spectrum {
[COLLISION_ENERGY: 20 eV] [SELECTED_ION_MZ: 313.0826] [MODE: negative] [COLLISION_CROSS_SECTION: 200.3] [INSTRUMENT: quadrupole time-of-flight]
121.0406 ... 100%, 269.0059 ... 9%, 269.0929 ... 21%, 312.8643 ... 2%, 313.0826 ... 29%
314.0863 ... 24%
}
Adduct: [M-H]-
Neutral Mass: 314.0903
Candidate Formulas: C16H14N2O5 (-1.3 ppm), C11H14F4N2O4 (+2.9 ppm), C9H20ClN4O4P (-3.8 ppm), C13H15FN2O6 (-4.9 ppm), C9H12ClFN10 (-6.4 ppm); 63 CHNOPSFCl formulas within 10 ppm
Formula: C16H14N2O5
Precursor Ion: C16H13N2O5-
Fragments: 269.0929 C15H13N2O3-; 121.0406 C6H5N2O-
Smiles: O=C(NCc1ccc2c(c1)OCCO2)c1ccc(C(=O)O)nc1
Name: 5-{[(2,3-dihydro-1,4-benzodioxin-6-yl)methyl]carbamoyl}pyridine-2-carboxylic acid
